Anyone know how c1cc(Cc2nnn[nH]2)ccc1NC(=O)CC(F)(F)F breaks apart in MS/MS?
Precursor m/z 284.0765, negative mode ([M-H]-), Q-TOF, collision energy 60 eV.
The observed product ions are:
[92.050,35] <C6H6N->,[108.990,100] <C3F3O->,[119.062,16],[128.039,18],[129.047,20],[142.031,27],[144.054,19],[157.041,79]
